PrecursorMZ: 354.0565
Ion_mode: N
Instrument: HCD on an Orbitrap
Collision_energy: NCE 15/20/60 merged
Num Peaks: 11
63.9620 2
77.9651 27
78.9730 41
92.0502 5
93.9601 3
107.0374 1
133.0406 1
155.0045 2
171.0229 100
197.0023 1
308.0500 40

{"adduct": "[M+HCOO]-", "neutral_losses": "CH2O2 (formic acid from the adduct) to 308.0500", "formula": "C13H12FN3O3S", "smiles": "NS(=O)(=O)c1ccc(NC(=O)Nc2ccc(F)cc2)cc1"}
